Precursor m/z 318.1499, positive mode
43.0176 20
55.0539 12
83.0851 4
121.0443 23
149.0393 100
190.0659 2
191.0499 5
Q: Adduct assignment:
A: [M+H]+
Q: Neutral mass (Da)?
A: 317.1427
Q: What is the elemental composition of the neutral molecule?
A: C18H20FNO3
Q: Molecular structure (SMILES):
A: CC(=O)C1=C(O)C(=O)N(C2CCCCC2)C1c1ccc(F)cc1
Q: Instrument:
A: Orbitrap ID-X
Q: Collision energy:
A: 60% (normalized)
